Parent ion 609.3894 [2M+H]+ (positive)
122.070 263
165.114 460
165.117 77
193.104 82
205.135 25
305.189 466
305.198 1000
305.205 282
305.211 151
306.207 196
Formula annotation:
C16H24N4O2
Main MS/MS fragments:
305.198 C16H25N4O2+; 165.114 C8H13N4+; 122.070 C6H8N3+
Notes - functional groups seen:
amide, alcohol
Which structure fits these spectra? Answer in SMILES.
C1CC1c1nnc2n1CCN(C(=O)C(O)C1CCCCC1)C2
MS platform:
Bruker timsTOF Pro 2
CE:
60 eV
CCS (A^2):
249.6
